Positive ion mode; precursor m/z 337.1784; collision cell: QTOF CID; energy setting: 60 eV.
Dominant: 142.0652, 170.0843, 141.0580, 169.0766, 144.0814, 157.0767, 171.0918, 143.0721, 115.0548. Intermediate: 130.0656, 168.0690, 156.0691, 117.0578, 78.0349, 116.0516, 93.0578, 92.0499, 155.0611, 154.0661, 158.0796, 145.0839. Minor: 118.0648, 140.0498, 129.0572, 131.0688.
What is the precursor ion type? [M+H]+. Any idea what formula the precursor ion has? C18H21N6O+. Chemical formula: C18H20N6O. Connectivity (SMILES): COC1CN(Cc2ccc(-c3ccccn3)nc2)CC1c1c[nH]nn1.
